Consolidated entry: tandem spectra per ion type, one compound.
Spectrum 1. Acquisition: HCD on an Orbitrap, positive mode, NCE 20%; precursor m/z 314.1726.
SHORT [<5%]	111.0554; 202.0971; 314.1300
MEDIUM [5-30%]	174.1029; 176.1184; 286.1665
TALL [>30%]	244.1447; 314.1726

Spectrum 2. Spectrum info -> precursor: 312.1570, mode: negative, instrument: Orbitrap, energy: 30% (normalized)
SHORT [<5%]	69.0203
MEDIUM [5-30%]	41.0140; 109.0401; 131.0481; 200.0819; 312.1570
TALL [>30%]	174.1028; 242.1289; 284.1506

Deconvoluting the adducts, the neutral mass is 313.1653 from 314.1726 as [M+H]+, 313.1643 from 312.1570 as [M-H]-.
Question: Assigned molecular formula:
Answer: C15H19N7O
Question: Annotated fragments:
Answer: from the [M-H]- precursor, 242.1289 C14H16N3O-, 200.0819 C11H10N3O-, 174.1028 C10H12N3-, 131.0481 C7H5N3-, 69.0203 CHN4-
Question: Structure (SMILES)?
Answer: CC(C)c1nc2ccc(NC(=O)CCCn3cnnn3)cc2[nH]1
